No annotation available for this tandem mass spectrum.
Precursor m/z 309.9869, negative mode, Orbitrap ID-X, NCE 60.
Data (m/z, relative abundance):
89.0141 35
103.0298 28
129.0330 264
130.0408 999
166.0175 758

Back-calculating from [M-H]-, 309.9869 + 1.0073 yields a neutral mass of 310.9942 Da.
Entry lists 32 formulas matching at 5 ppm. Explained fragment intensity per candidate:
C10H6N3O7P -0.5 ppm, 100%
C11H6ClN3O6 -1.1 ppm, 100%
C13H5N5OS2 +2.0 ppm, 100%
C9H6Cl2F3N5 -3.4 ppm, 100%
Candidates C11H6ClN3O6 and C10H6N3O7P explain the spectrum equally; C11H6ClN3O6 is correct (-1.1 ppm, RDBE 10).
Explaining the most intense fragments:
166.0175 C7H5ClN3-, loss of C4O6
130.0408 C7H4N3-, loss of C4HClO6
129.0330 C7H3N3-, loss of C4H2ClO6
Fragments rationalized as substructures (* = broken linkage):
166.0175 *Nc1cc(C#N)cc(N*)c1Cl
The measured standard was Lodoxamide (C11H6ClN3O6), SMILES N#Cc1cc(NC(=O)C(=O)O)c(Cl)c(NC(=O)C(=O)O)c1.
